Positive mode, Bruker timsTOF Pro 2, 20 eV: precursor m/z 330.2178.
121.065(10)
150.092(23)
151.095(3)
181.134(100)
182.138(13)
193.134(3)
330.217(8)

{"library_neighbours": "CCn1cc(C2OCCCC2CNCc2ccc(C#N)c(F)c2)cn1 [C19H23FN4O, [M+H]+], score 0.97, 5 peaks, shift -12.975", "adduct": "[M+H]+", "neutral_mass": "329.2103", "formula": "C19H27N3O2", "fragments": "181.134 C10H17N2O+, 150.092 C9H12NO+, 121.065 C8H9O+", "smiles": "C(NCc1cccc(CO)c1)C1CCCOC1c1cnn(CC)c1"}
